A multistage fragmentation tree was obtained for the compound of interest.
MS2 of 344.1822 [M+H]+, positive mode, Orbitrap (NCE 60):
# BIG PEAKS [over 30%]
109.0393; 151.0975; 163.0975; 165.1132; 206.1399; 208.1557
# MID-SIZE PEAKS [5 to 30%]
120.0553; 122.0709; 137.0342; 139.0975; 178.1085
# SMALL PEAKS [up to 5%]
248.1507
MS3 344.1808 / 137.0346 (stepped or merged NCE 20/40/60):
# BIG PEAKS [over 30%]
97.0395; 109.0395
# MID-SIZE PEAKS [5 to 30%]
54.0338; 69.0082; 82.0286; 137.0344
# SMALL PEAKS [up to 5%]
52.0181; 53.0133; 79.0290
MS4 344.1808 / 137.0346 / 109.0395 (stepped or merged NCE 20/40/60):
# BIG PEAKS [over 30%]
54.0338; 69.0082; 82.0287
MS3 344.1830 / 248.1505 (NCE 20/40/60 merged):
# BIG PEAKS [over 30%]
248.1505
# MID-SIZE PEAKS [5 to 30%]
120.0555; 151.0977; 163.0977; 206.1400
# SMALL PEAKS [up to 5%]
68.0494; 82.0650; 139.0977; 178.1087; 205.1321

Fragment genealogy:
C16H22N7O2+, minus C10H17N5 gives C6H5N2O2+, minus CO gives C5H5N2O+
C16H22N7O2+, minus C4H4N2O gives C12H18N5O+
formula: C16H21N7O2
smiles: CN(C)c1ccc(N2CCN(C(=O)COc3ncccn3)CC2)nn1
